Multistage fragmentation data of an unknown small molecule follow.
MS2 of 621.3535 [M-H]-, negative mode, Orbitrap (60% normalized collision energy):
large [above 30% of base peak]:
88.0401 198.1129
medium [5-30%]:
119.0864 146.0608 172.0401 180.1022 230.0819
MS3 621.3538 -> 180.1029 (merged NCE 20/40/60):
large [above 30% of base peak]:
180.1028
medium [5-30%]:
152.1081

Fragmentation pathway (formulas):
C36H49N2O7- -(C26H35NO5)-> C10H14NO2-
Formula: C36H50N2O7
Class: Phenylpropanoids and polyketides > Macrolactams
Np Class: Polyketides / Macrolides
Name: Trienomycin A
Smiles: COC1C=CC=CC=CCC(OC(=O)C(C)NC(=O)C2CCCCC2)C(C)C(O)C(C)=CCCc2cc(O)cc(c2)NC(=O)C1
Main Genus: Streptomyces
